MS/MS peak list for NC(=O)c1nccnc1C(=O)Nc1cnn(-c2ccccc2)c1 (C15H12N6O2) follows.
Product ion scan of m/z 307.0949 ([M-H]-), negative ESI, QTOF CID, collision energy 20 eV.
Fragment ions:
mz 131.061 abund 3; mz 148.015 abund 85; mz 149.023 abund 3; mz 157.042 abund 3; mz 158.071 abund 8; mz 237.079 abund 2; mz 264.089 abund 100; mz 307.097 abund 3
